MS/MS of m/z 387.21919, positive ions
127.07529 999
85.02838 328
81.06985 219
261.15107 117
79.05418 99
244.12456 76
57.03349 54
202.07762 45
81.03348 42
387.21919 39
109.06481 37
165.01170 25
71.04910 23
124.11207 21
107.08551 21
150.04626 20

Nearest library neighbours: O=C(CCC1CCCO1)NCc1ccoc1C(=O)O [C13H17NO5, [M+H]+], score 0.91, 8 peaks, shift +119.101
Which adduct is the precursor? [M+H]+
Which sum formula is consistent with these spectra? C21H27FN4O2
Report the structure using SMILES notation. N#Cc1cnc(N2CCC(C3(NC(=O)CCC4CCCO4)CC3)CC2)c(F)c1
Instrument: Orbitrap ID-X, MSn scans merged into one pseudo-MS2
Collision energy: merged NCE 20/30/40/60
